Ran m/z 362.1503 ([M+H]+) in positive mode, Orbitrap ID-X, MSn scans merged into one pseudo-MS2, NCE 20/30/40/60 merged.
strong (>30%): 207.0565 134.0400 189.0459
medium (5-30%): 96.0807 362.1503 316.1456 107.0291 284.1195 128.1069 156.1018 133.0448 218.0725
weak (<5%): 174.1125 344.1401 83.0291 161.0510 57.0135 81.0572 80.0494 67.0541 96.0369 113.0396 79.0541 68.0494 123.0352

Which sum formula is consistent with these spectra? C18H20FN3O4
Predicted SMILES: COCC1(C(=O)O)CCN(C(=O)c2cc(-c3ccc(F)cc3)n[nH]2)CC1
